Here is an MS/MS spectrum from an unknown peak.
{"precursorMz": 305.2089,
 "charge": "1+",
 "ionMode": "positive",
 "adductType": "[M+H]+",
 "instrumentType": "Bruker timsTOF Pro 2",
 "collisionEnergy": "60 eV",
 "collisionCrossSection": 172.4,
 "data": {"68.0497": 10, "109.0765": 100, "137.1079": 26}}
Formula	C15H24N6O
Smiles	CCn1nc(C)c(CN2CCOC(c3nc(C)n[nH]3)C2)c1C
